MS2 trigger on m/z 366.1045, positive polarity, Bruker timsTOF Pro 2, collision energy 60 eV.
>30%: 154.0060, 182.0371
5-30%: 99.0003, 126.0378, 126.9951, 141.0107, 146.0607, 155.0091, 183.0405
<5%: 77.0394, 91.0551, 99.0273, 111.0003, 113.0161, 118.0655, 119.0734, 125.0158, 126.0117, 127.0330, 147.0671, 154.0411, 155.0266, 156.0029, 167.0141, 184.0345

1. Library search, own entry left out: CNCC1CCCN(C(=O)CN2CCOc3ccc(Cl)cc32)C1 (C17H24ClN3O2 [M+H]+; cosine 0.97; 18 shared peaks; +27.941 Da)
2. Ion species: [M+H]+
3. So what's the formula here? C17H20ClN3O2S
4. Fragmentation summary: 182.0371 C9H9ClNO+, 154.0060 C7H5ClNO+, 146.0607 C9H8NO+, 141.0107 C7H6ClO+, 126.9951 C6H4ClO+, 126.0378 C6H8NS+, 111.0003 C6H4Cl+, 99.0003 C5H4Cl+
5. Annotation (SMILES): CCc1cnc(CN(C)C(=O)CN2CCOc3ccc(Cl)cc32)s1
